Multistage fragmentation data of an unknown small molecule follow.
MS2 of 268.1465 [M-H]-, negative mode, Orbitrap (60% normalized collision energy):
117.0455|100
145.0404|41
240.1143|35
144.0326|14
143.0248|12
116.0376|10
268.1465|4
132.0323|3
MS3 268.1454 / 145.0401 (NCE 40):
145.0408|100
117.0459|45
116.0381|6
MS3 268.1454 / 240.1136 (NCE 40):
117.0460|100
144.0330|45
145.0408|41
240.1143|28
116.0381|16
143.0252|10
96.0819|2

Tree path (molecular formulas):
C16H18N3O-, minus C8H13N gives C8H5N2O-
C16H18N3O-, minus C2H4 gives C14H14N3O-
formula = C16H19N3O
smiles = O=C(c1c[nH]c2cccnc12)N1CCCC1C1CCC1
